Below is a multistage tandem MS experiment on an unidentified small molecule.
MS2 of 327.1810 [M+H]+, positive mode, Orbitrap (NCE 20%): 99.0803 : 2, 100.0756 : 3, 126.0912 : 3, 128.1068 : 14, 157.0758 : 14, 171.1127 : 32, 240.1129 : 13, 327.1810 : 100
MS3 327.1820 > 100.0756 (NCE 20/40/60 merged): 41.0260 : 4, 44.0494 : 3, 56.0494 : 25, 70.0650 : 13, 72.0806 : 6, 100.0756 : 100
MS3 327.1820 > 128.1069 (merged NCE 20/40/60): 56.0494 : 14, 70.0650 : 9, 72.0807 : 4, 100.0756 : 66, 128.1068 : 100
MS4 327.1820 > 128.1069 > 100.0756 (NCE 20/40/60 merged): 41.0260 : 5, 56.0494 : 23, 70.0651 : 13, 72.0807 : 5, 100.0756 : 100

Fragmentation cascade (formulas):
C18H23N4O2+ -(C13H13N3O)-> C5H10NO+
C18H23N4O2+ -(C11H9N3O)-> C7H14NO+ -(C2H4)-> C5H10NO+
formula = C18H22N4O2
smiles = c1(-c2nc(C#N)c(NCCCN3CCOCC3)o2)ccc(C)cc1
